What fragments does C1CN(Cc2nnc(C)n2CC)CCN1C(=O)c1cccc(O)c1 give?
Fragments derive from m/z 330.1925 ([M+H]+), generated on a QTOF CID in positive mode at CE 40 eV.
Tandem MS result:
# > 30 %
121.029 [C7H5O2+]
# 5–30 %
93.034 [C6H5O+]	164.071 [C9H10NO2+]	219.114 [C12H15N2O2+]
# ≤ 5 %
190.087 [C11H12NO2+]
